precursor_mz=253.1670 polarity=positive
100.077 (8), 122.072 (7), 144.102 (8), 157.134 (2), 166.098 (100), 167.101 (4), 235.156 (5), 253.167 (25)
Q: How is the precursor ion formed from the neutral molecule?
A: [M+H]+
Q: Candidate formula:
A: C12H20N4O2
Q: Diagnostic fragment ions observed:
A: 100.077 = methylene-morpholinium
Q: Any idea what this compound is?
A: 1-[methyl(pyrazin-2-yl)amino]-3-(morpholin-4-yl)propan-2-ol
Q: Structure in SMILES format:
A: CN(CC(O)CN1CCOCC1)c1cnccn1
Q: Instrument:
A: Bruker timsTOF Pro 2
Q: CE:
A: 20 eV
